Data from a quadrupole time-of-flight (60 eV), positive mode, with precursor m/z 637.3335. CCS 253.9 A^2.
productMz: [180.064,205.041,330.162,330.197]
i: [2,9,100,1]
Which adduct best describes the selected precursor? [2M+Na]+. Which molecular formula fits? C16H25N3OS. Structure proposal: CCc1cnc(CCNC(=O)N2CCC3CCCCC32)s1.
